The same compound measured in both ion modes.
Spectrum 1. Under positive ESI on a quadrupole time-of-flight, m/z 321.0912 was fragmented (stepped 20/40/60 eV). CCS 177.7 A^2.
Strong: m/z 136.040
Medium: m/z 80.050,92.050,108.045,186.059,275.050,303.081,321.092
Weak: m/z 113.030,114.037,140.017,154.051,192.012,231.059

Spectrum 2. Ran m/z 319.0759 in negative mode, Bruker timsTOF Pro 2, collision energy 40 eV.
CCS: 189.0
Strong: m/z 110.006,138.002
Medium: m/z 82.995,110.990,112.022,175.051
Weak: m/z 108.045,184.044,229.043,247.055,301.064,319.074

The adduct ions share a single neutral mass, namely 320.0839 from 321.0912 as [M+H]+; 320.0832 from 319.0759 as [M-H]-.
- State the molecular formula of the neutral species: C15H16N2O4S
- Which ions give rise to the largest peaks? from the [M+H]+ precursor, 303.081 C15H15N2O3S+, 275.050 C13H11N2O3S+, 186.059 C8H12NO2S+, 136.040 C7H6NO2+, 92.050 C6H6N+
- Elucidated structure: CCOC(=O)c1sc(NC(=O)c2c[nH]c(C)cc2=O)cc1C
